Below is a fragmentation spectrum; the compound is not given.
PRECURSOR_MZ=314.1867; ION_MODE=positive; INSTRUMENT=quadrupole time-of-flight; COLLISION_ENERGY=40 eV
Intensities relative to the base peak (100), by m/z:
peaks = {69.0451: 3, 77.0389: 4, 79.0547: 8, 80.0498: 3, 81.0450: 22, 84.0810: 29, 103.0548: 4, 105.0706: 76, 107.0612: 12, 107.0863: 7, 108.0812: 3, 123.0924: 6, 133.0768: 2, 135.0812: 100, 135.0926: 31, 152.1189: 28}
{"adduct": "[M+H]+", "formula": "C18H23N3O2", "smiles": "COc1ccc(C)cc1CC(=O)N1CCCCC1c1cn[nH]c1", "name": "2-(2-methoxy-5-methylphenyl)-1-[2-(1H-pyrazol-4-yl)piperidin-1-yl]ethan-1-one"}
